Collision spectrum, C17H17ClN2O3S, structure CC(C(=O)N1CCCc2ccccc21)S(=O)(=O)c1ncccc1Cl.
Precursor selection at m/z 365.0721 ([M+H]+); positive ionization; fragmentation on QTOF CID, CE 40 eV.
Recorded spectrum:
[106.0658,0.02] = C7H8N+;[111.9952,0.64] = C5H3ClN+;[130.0060,0.02];[131.9672,0.05] = C4H3ClNS+;[132.0815,0.07] = C9H10N+;
[133.0885,0.04] = C9H11N+;[134.0967,0.05] = C9H12N+;[140.0269,0.06];[159.9622,0.67] = C5H3ClNOS+;[168.0218,0.06];
[188.1073,0.05] = C12H14NO+;[189.1148,0.03];[203.9885,0.48] = C7H7ClNO2S+;[231.9833,1.00] = C8H7ClNO3S+
CCS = 175.6
